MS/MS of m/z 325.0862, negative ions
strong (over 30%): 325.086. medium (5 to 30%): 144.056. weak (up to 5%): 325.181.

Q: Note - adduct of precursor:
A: [M-H]-
Q: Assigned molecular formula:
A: C17H15ClN4O
Q: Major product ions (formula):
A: 144.056 C8H6N3-
Q: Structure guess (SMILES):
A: CC(NC(=O)c1cn[nH]c1-c1cccnc1)c1ccc(Cl)cc1
Q: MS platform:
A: Orbitrap ID-X
Q: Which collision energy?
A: NCE 20
